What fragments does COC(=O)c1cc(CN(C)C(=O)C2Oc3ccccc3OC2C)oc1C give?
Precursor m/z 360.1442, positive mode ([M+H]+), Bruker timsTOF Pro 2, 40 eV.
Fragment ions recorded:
BEGIN PEAKS
93.034,44
107.050,34
109.029,44
121.029,1000
149.060,314
153.055,653
END PEAKS
CCS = 185.4
